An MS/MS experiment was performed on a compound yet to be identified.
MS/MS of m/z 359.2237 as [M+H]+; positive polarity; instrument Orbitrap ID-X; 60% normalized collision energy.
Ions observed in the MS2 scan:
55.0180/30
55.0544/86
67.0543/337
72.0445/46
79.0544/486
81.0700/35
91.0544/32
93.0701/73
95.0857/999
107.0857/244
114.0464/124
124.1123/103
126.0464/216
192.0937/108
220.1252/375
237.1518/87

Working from [M+H]+: M = 359.2237 - 1.0073 = 358.2164 Da.
17 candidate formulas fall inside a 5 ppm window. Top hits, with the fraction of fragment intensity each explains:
C20H27FN4O -1.3 ppm, 100%
C23H26N4 +1.9 ppm, 98%
C13H24F2N10 +3.0 ppm, 98%
C17H28F2N4O2 -4.5 ppm, 97%
Unlike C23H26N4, C20H27FN4O can explain m/z 72.0445, namely as C3H6NO+.
Fragment-based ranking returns C20H27FN4O; error = -1.3 ppm, RDBE = 9.
Breaking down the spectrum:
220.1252 C12H15FN3+, loss of C8H13NO
126.0464 C5H5FN3+, loss of C15H23NO
114.0464 C4H5FN3+, loss of C16H23NO
107.0857 C8H11+, loss of C12H17FN4O
95.0857 C7H11+, loss of C13H17FN4O
79.0544 C6H7+, loss of C14H21FN4O
67.0543 C5H7+, loss of C15H21FN4O
Substructures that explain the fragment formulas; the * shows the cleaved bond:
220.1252 *C12CCCC1N(c1cc(F)ncn1)CCC2
126.0464 *CN(*)c1cc(F)ncn1
114.0464 *N(*)c1cc(F)ncn1
95.0857 *C1CC2CCCC12
Formula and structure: C20H27FN4O; O=C(NC12CCCC1N(c1cc(F)ncn1)CCC2)C1CC2CCCC21
